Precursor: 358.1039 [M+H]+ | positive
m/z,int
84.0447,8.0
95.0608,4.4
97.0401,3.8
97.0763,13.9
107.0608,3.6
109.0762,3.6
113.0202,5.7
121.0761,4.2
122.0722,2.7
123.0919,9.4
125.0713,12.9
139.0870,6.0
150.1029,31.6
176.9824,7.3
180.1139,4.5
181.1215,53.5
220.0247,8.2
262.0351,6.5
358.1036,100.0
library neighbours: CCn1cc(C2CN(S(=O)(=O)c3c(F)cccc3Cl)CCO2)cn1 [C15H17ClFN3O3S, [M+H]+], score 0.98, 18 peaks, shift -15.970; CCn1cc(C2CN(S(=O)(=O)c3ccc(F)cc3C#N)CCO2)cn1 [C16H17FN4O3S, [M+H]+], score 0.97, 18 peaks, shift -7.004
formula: C15H17F2N3O3S
rdbe: 8
smiles: C1(c2cnn(CC)c2)CN(S(=O)(=O)c2cc(F)ccc2F)CCO1
name: 4-(2,5-difluorobenzenesulfonyl)-2-(1-ethyl-1H-pyrazol-4-yl)morpholine
instrument: Bruker timsTOF Pro 2
collision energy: stepped 20/40/60 eV
ccs: 177.8
